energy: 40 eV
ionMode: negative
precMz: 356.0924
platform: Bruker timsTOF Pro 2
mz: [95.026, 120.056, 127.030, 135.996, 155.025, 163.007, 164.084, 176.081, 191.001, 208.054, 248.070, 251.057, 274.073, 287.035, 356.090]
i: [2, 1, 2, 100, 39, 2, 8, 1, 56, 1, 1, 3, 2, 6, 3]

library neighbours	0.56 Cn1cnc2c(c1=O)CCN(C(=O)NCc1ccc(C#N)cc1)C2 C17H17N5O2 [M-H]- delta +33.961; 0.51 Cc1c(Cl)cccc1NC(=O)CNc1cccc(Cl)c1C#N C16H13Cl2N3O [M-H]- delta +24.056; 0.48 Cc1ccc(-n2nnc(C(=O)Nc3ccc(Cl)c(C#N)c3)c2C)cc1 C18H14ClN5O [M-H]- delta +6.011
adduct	[M-H]-
formula	C17H16ClN5O2
precursor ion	C17H15ClN5O2-
smiles	N#Cc1ccc(CNC(=O)c2cc(N3CCOCC3)ncn2)cc1Cl
